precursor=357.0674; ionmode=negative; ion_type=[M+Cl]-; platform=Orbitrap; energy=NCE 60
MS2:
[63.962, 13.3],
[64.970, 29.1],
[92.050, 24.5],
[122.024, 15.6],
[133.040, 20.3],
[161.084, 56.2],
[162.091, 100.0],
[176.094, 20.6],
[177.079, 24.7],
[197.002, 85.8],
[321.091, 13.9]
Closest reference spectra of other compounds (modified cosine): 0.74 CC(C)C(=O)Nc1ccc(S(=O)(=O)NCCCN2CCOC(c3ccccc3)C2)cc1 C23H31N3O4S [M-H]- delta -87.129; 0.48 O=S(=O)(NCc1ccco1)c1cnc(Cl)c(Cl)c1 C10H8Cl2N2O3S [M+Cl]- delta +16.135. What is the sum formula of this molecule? C15H18N2O4S. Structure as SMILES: c1cc(NC(=O)CCC)ccc1S(=O)(=O)NCc1ccco1.
